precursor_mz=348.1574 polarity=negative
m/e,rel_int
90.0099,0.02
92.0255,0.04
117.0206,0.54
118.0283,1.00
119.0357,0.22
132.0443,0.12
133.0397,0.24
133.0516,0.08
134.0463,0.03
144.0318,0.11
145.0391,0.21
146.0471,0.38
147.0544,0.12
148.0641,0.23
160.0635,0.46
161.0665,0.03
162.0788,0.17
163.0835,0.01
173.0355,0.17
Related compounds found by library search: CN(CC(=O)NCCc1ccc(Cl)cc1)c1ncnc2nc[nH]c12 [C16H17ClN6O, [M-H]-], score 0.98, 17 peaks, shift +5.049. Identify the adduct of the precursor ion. [M-H]-. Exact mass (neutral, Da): 349.1651. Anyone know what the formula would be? C18H19N7O. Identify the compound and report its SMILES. CN(CC(=O)NCCc1c[nH]c2ccccc12)c1ncnc2nc[nH]c12. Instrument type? Bruker timsTOF Pro 2. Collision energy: 60 eV. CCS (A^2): 174.7.
